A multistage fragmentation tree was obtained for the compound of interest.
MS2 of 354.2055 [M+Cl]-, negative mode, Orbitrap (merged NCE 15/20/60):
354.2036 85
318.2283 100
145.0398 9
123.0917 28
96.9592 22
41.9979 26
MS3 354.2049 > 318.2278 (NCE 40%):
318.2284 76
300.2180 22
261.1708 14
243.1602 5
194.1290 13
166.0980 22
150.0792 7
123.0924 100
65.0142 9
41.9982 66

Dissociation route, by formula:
C17H29ClN5O- -(ClH)-> C17H28N5O-
Composition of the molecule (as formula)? C17H29N5O
Give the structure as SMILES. CC1(C)CC(=NNC(=O)c2cc(C(C)(C)C)[nH]n2)CC(C)(C)N1
What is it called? 3-tert-butyl-N'-(2,2,6,6-tetramethyl-4-piperidinylidene)-1H-pyrazole-5-carbohydrazide
